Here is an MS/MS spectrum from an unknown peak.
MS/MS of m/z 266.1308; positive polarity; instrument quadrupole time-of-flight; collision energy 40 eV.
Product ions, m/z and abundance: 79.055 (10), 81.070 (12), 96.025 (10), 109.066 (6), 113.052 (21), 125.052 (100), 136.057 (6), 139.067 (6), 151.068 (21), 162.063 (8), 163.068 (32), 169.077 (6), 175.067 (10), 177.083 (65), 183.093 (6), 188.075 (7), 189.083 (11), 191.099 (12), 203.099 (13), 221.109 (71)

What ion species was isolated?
[M+H]+
Major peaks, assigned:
221.109 C12H14FN2O+; 177.083 C10H10FN2+; 125.052 C6H6FN2+
Annotated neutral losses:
CH3NO (formamide (or NH3 + CO)) to 221.109
Which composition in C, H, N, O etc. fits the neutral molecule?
C13H16FN3O2
Anyone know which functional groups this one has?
amide; aniline nitrogen; pyridine; pyrrolidine; aryl fluoride
Annotation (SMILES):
NC(=O)C12CCOCC1CN(c1ncccc1F)C2
